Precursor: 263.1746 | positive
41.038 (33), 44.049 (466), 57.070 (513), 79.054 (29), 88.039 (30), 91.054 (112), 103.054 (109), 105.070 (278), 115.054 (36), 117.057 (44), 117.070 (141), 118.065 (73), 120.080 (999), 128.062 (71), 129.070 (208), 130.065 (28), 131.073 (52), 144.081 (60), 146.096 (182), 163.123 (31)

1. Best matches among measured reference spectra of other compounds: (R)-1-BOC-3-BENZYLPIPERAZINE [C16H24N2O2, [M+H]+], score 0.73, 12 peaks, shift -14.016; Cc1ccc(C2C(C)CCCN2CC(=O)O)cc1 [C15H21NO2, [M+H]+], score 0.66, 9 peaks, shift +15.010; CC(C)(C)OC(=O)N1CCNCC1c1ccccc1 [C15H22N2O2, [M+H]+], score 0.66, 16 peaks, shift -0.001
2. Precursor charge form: [M+H]+
3. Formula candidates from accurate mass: C10H23ClN6 (+0.2 ppm), C8H19FN8O (+2.8 ppm), C15H22N2O2 (-3.1 ppm)
4. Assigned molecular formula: C15H22N2O2
5. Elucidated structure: CC(C)(C)OC(=O)N1CCNC(c2ccccc2)C1
6. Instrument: Orbitrap ID-X
7. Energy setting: NCE 60%
